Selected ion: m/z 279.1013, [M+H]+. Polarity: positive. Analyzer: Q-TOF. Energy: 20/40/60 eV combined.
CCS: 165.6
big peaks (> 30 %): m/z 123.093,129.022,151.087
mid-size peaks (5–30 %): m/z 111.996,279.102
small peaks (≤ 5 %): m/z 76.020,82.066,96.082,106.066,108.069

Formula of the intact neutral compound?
C13H15ClN4O
In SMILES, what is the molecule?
Cc1nn(C)c(C)c1CC(=O)Nc1cc(Cl)ccn1
